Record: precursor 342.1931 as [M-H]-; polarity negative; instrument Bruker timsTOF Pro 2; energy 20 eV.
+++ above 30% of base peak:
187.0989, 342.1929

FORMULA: C18H25N5O2
SMILES: CCC1(CO)CCCN1C(=O)Nc1ccc(-n2nc(C)cc2C)nc1
